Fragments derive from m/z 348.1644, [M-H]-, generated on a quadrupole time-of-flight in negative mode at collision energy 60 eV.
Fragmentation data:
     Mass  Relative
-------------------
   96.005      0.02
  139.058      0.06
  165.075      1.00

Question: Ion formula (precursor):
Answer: C19H26NO3S-
Question: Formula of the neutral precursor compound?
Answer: C19H27NO3S
Question: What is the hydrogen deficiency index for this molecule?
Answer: 7
Question: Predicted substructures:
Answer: carboxylic acid, amide, thiophene
Question: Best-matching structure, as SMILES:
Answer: O=C(NC1CCCC(C(=O)O)CC1)c1csc(C2CCCCC2)c1
